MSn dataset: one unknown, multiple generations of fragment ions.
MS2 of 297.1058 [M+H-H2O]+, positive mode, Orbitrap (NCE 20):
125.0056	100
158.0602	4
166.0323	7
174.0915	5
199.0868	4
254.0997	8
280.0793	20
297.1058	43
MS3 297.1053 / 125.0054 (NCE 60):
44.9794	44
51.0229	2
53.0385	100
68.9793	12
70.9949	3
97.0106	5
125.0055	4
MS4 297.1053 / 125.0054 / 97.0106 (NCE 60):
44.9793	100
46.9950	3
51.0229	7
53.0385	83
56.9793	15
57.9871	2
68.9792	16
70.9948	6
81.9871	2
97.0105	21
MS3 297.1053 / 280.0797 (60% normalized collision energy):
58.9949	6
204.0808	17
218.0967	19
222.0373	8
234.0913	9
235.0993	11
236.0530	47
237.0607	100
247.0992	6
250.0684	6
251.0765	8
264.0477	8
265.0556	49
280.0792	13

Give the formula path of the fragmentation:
C17H17N2OS+, minus C11H12N2 gives C6H5OS+, minus CO gives C5H5S+
C17H17N2OS+, minus H3N gives C17H14NOS+
Give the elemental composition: C17H18N2O2S
Candidate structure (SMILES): Cc1csc(C(=O)NCC(O)c2cn(C)c3ccccc23)c1
